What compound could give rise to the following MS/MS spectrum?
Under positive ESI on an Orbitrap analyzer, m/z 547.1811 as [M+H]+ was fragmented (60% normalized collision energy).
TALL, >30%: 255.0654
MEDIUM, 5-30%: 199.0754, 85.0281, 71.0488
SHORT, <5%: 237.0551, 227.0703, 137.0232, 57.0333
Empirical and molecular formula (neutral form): C27H30O12. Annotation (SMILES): CC1OC(Oc2ccc(-c3coc4cc(OC5OC(C)C(O)C(O)C5O)ccc4c3=O)cc2)C(O)C(O)C1O. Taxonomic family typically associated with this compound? Streptomycetaceae.
